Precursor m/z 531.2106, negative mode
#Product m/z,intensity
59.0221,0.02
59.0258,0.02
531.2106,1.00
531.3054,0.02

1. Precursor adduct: [M-H]-
2. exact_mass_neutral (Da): 532.2198
3. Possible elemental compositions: C25H44Cl2F2OS2 (0.0 ppm), C24H40Cl2F2O6 (+1.6 ppm), C29H27F3N6O (-3.7 ppm); 206 CHNOPSFCl formulas within 5 ppm
4. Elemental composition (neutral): C29H27F3N6O
5. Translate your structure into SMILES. Cc1ccc(C(=O)Nc2ccc(CN3CCN(C)CC3)c(C(F)(F)F)c2)cc1C#Cc1cnc2[nH]ncc2c1
6. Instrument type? Orbitrap ID-X
7. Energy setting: NCE 20%
